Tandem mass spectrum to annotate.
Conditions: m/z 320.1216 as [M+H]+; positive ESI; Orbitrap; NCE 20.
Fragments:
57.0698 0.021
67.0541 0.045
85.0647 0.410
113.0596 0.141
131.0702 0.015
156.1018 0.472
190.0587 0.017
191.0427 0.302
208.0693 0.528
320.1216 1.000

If [M+H]+ is correct, the neutral compound is 320.1216 - 1.0073 = 319.1143 Da.
Mass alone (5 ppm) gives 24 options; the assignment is C13H16F3N3O3, error -0.2 ppm, RDBE 6.
Fragment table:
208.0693 C7H9F3N3O+, loss of C6H8O2
191.0427 C7H6F3N2O+, loss of C6H11NO2
156.1018 C8H14NO2+, loss of C5H3F3N2O
113.0596 C6H9O2+, loss of C7H8F3N3O
85.0647 C5H9O+, loss of C8H8F3N3O2
67.0541 C5H7+, loss of C8H10F3N3O3
Annotated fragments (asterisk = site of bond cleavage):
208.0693 *NCCn1nc(C(F)(F)F)ccc1=O
191.0427 *CCn1nc(C(F)(F)F)ccc1=O
156.1018 *CCNC(=O)C1CCOCC1
113.0596 *C(=O)C1CCOCC1
These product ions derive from O=C(NCCn1nc(C(F)(F)F)ccc1=O)C1CCOCC1, molecular formula C13H16F3N3O3.
